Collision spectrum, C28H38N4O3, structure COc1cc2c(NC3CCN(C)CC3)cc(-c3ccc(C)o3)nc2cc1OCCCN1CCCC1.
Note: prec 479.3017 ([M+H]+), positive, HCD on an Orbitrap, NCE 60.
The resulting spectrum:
(84.0806 32%)  (98.0962 2%)  (112.1119 100%)
